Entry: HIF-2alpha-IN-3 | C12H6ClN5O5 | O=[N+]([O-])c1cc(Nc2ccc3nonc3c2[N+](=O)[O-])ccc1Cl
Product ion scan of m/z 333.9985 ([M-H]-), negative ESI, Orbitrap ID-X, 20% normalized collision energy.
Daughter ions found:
strong (>30%): 333.9973 288.0047 286.9970
medium (5-30%): 258.0068 256.9992 241.0046 116.0249 45.9931
